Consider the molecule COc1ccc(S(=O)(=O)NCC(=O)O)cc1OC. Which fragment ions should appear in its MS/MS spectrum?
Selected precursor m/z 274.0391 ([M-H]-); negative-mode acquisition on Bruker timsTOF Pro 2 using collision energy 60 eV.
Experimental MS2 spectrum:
strong (>30%): 107.014 122.038
medium (5-30%): 63.965 79.019 122.025 123.008
weak (<5%): 91.019 94.030
Collision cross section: 156.7
